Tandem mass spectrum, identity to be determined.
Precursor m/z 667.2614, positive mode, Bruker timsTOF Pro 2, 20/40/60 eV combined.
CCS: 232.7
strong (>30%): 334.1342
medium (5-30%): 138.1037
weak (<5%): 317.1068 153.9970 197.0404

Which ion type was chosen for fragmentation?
[2M+H]+
Major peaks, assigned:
138.1037 C7H12N3+
What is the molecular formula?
C15H19N5O2S
Rings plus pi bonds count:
9
Which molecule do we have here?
5-[8-methyl-3-(propan-2-yl)-5H,6H,7H,8H-[1,2,4]triazolo[4,3-a]pyrazine-7-carbonyl]thiophene-2-carboxamide
Q: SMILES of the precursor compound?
C1Cn2c(C(C)C)nnc2C(C)N1C(=O)c1ccc(C(N)=O)s1
